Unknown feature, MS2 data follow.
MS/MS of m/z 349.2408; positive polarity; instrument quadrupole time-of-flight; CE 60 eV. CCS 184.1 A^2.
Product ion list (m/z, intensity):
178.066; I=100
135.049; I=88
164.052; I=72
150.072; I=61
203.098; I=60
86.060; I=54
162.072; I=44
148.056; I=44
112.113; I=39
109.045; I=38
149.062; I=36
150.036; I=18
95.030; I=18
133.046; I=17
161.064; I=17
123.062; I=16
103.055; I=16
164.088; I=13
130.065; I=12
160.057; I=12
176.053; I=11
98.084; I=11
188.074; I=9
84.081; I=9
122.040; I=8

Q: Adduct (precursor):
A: [M+H]+
Q: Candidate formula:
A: C19H29FN4O
Q: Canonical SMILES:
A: c1c(F)ccc(N2CCN(C)CC2)c1C(=O)NC1CCN(CC)CC1
